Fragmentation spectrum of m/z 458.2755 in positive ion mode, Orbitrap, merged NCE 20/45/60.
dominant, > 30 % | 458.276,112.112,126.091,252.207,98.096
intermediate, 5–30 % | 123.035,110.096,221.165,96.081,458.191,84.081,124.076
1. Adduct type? [M+H]+
2. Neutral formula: C24H35N5O4
3. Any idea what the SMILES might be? CCN1CCCC1CNC(=O)C1CCN(Cc2nc(-c3ccc(OC)c(OC)c3)no2)CC1
